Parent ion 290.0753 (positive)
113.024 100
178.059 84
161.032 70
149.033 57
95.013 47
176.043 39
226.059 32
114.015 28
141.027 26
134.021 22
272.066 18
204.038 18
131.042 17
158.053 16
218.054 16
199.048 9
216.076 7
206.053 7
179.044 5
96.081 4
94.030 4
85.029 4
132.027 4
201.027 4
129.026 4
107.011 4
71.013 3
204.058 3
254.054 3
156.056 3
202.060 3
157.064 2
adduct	[M+H]+
formula	C11H10F3N3O3
smiles	O=C(O)C1CC1C(=O)NCc1nccc(C(F)(F)F)n1
instrument	Bruker timsTOF Pro 2
collision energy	40 eV
ccs	160.5
